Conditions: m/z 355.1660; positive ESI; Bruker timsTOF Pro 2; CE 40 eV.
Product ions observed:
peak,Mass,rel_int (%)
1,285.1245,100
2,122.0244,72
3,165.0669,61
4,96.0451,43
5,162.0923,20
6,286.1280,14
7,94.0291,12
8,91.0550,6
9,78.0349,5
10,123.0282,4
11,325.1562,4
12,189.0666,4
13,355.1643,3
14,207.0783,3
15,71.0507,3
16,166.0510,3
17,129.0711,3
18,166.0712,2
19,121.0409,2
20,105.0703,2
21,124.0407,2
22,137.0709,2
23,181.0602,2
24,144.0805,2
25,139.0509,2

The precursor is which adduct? [M+H]+
neutral_monoisotopic_mass: 354.1580
Product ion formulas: 285.1245 C16H17N2O3+; 165.0669 C8H9N2O2+; 162.0923 C10H12NO+; 122.0244 C6H4NO2+; 96.0451 C5H6NO+
m/z 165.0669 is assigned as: C8H9N2O2+
Determine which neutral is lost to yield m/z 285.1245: C4H6O
Give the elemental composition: C20H22N2O4
Double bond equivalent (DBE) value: 11
What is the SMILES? O=C(c1ccnc(OC2CCOC2)c1)N1CCOCC1c1ccccc1
